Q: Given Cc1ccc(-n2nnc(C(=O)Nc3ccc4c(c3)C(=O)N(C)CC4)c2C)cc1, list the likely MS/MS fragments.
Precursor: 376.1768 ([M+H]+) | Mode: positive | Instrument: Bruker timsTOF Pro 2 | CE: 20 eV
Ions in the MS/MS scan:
[(376.1775 100);(132.0813 78);(348.1711 62);(200.0825 42);(241.0977 42);(172.0764 41);(146.0970 20);(320.1762 18)]
